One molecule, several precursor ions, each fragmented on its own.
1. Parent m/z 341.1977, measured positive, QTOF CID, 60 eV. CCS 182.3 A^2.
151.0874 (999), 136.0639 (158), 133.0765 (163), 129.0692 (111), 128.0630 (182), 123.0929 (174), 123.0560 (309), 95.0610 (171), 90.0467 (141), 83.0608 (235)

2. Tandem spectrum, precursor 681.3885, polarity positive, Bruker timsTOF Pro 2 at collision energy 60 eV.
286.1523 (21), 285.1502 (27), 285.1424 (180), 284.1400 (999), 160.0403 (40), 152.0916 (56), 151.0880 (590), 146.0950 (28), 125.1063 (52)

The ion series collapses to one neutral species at 340.1904 from 341.1977 as [M+H]+; 340.1906 from 681.3885 as [2M+H]+.
Top-ranked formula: C19H24N4O2. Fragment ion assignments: from the [M+H]+ precursor, 151.0874 C8H11N2O+; 133.0765 C8H9N2+; 123.0929 C7H11N2+; 123.0560 C6H7N2O+; 83.0608 C4H7N2+. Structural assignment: N(C(=O)c1ccc(CNC(=O)c2c(C)n[nH]c2C(C)C)cc1)C1CC1.
